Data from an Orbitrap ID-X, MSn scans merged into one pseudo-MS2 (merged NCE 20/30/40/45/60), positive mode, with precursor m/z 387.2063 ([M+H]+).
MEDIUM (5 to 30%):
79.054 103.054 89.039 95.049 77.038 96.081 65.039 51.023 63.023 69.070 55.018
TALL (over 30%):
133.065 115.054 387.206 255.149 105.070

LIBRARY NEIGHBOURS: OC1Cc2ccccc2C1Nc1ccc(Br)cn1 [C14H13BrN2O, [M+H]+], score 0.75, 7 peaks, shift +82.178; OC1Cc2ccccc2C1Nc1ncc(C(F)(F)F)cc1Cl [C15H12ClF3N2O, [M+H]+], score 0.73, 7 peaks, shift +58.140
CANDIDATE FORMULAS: C25H26N2O2 (-1.0 ppm), C15H32F2N4OS2 (+1.2 ppm), C20H29F3N2S (-3.4 ppm), C16H35ClN2O4S (-4.1 ppm); 38 CHNOPSFCl formulas within 5 ppm
FORMULA: C25H26N2O2
DIAGNOSTIC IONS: 77.038 = phenyl
RDBE: 14
SMILES: c1cccc2c1CC1OC(C(CC)(CC)C3=NC4c5ccccc5CC4O3)=NC21
